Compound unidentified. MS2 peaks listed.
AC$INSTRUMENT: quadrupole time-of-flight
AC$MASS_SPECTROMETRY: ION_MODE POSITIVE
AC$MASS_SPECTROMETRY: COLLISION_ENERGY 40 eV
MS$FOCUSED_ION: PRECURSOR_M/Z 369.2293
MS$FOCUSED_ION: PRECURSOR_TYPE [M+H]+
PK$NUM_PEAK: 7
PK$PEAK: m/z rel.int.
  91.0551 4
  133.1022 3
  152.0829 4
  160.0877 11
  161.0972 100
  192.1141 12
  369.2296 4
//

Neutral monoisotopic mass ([M+H]+): 369.2293 - 1.0073 = 368.2220 Da
Formula: C21H28N4O2, +2.2 ppm, RDBE 10 (one of 41 candidates at 10 ppm).
Fragment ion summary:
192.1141 C10H14N3O+, loss of C11H15NO
161.0972 C11H13O+, loss of C10H16N4O
160.0877 C9H10N3+, loss of C12H19NO2
152.0829 C7H10N3O+, loss of C14H19NO
91.0551 C7H7+, loss of C14H22N4O2; benzyl/tropylium
Cleaved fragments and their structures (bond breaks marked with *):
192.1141 *CC1CC(OC)CN1c1ccncn1
161.0972 *C(=O)c1ccc(CC(C)C)cc1
160.0877 *CC1CC(*)CN1c1ccncn1
152.0829 *C(CN(*)c1ccncn1)OC
These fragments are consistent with N-{[(2S,4S)-4-methoxy-1-(pyrimidin-4-yl)pyrrolidin-2-yl]methyl}-4-(2-methylpropyl)benzamide, C21H28N4O2 (c1cncnc1N1CC(OC)CC1CNC(=O)c1ccc(CC(C)C)cc1).
